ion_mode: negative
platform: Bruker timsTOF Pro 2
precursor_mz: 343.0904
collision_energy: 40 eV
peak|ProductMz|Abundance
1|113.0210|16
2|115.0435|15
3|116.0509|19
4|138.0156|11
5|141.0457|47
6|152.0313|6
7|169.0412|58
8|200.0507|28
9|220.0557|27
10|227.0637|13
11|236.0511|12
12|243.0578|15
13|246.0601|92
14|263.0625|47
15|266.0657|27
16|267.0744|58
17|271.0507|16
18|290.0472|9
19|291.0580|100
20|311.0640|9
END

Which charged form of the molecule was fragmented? [M-H]-. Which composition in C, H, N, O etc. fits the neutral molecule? C18H14F2N2O3. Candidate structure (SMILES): c1(C(=O)NC(C(=O)OC)c2cc(F)ccc2F)cccc2[nH]ccc12.
